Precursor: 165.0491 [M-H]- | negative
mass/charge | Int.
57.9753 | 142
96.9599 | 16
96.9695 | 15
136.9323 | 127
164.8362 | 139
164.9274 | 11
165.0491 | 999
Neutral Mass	166.0565
Formula	C8H10N2S
Precursor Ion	C8H9N2S-
Instrument	Orbitrap ID-X
Collision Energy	NCE 20
